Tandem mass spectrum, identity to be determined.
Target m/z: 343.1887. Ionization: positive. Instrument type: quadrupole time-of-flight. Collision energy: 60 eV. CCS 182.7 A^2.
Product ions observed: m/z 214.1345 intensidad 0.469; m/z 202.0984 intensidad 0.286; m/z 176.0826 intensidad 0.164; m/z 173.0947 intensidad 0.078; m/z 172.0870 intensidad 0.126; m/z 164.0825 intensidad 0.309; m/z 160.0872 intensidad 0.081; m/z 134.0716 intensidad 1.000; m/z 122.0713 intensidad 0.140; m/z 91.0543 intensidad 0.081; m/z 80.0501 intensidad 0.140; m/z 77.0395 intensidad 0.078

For [M+H]+ the neutral molecule weighs 343.1887 - 1.0073 = 342.1814.
Candidates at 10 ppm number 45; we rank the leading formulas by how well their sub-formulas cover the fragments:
C17H22N6O2 +2.9 ppm, 97%
C14H23FN6O3 -0.4 ppm, 80%
C12H23ClN10 +5.4 ppm, 77%
C12H20F2N10 -7.7 ppm, 72%
C22H22N4 -8.8 ppm, 72%
The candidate C17H22N6O2 wins on explained fragment intensity; error +2.9 ppm, RDBE 10.
Given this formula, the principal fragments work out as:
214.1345 C13H16N3+, loss of C4H7N3O2
202.0984 C11H12N3O+, loss of C6H11N3O
176.0826 C9H10N3O+, loss of C8H13N3O
172.0870 C10H10N3+, loss of C7H13N3O2
164.0825 C8H10N3O+, loss of C9H13N3O
134.0716 C7H8N3+, loss of C10H15N3O2
122.0713 C6H8N3+, loss of C11H15N3O2
Assign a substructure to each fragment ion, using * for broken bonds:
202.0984 *C1CCN(c2ncc3c(n2)CCOC3)C1*
176.0826 *CCN(*)c1ncc2c(n1)CCOC2
Formula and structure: C17H22N6O2; Cn1c(C2C(C3CC3)CCN2c2ncc3c(n2)CCOC3)n[nH]c1=O
